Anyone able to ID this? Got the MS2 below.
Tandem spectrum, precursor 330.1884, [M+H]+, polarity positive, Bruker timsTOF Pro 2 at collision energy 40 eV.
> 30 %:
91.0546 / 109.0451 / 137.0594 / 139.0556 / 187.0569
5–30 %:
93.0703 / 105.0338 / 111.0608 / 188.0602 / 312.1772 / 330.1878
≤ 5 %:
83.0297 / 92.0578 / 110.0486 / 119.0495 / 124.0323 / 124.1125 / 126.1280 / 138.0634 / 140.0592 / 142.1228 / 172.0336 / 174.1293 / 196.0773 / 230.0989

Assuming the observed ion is [M+H]+, M is 330.1884 - 1.0073 = 329.1811 Da.
Against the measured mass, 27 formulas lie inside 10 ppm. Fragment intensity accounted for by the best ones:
C17H25F2NO3 +2.7 ppm, 82%
C20H24FNO2 +6.1 ppm, 53%
C15H25ClFN5 +8.7 ppm, 54%
m/z 312.1772 fits C17H24F2NO2+ from C17H25F2NO3 but has no sub-formula in C15H25ClFN5.
We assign C17H25F2NO3, which fits the MS/MS peaks best (+2.7 ppm; RDBE = 5).
Main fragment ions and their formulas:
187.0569 C9H9F2O2+, loss of C8H17NO
139.0556 C8H8FO+, loss of C9H18FNO2
137.0594 C8H9O2+, loss of C9H17F2NO
111.0608 C7H8F+, loss of C10H18FNO3
109.0451 C7H6F+, loss of C10H20FNO3
105.0338 C7H5O+, loss of C10H21F2NO2
91.0546 C7H7+, loss of C10H19F2NO3; benzyl/tropylium
Which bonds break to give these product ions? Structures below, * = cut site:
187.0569 *Cc1cccc(OC)c1OC(F)F
137.0594 *Cc1cccc(OC)c1O*
105.0338 *c1cccc(OC)c1*
Assigned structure COc1cccc(CN2CCC(O)CC(C)(C)C2)c1OC(F)F; molecular formula C17H25F2NO3.
A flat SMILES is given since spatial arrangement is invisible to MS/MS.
